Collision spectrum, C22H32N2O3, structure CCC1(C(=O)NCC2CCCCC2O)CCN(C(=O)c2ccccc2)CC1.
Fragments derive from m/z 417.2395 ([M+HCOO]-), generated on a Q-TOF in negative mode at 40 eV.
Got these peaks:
  120.046=18 [C7H6NO-]
  216.140=94 [C14H18NO-]
  259.145=6 [C15H19N2O2-]
  371.234=100 [C22H31N2O3-]
